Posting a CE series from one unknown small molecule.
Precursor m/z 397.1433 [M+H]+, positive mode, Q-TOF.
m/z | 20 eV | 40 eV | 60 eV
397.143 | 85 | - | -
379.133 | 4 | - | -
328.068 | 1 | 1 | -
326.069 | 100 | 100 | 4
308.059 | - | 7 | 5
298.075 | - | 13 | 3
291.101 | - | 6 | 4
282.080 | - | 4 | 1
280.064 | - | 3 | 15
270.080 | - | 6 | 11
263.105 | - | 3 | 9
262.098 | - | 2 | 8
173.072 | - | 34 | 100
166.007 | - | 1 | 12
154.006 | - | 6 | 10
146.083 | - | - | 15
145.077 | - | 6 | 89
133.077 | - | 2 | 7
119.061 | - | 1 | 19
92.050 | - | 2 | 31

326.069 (C17H13ClN3O2+) rules the low-energy spectrum, and 173.072 (C10H9N2O+) rules the high-energy one.
- Molecular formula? C21H21ClN4O2
- Enter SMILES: O=C(c1cc(Cl)ccc1NCc1cc(=O)n2cccc(C)c2n1)N1CCCC1
